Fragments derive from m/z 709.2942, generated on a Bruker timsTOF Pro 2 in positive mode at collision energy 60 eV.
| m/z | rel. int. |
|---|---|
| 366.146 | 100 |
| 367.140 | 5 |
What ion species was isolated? [2M+Na]+. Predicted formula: C18H21N3O4. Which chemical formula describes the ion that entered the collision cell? C36H42N6NaO8+. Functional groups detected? amide, benzene ring. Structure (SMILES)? CCc1noc(COC2CN(C(=O)C3Cc4cccc(C)c4O3)C2)n1.
